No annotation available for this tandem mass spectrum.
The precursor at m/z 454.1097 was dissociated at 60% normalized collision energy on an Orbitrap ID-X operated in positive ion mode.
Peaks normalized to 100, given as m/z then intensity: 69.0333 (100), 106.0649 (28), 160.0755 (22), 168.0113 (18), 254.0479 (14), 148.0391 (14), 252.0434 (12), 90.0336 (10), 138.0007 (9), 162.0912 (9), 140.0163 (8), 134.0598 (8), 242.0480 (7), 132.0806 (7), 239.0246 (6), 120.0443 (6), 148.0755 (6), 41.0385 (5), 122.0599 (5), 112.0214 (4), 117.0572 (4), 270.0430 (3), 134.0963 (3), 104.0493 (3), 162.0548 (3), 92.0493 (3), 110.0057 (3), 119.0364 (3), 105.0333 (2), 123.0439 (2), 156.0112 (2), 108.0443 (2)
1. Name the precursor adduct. [M+H]+
2. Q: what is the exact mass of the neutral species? 453.1028
3. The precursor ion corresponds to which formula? C19H24N3O6S2+
4. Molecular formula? C19H23N3O6S2
5. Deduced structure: COc1ccc(N2C(=O)C(C)CS2(=O)=O)cc1S(=O)(=O)N(C)CCc1ccncc1
